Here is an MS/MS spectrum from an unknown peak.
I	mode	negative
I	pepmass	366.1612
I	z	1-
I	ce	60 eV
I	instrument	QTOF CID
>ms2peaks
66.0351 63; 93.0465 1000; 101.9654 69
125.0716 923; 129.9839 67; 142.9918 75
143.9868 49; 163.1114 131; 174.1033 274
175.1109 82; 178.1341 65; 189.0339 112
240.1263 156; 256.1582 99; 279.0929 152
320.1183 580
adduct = [M-H]-
precursor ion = C16H24N5O3S-
fragments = 320.1183 C14H18N5O2S-; 125.0716 C6H9N2O-; 93.0465 C5H5N2-
formula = C16H25N5O3S
rdbe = 7
groups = methoxy, aniline nitrogen, sulfonamide, pyrazole
smiles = COCCn1cc(S(=O)(=O)Nc2cc(C3CCCCC3)nn2C)cn1
